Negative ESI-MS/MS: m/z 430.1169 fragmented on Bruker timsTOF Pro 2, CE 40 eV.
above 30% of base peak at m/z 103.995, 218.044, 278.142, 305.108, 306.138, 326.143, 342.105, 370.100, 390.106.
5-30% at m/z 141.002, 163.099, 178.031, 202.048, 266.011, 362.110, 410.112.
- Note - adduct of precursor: [M-H]-
- State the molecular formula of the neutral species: C17H20F3N5O3S
- Structure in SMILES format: Cc1nc(C2CCCN(S(=O)(=O)c3ccc(C(=O)NCC(F)(F)F)cc3)C2)n[nH]1
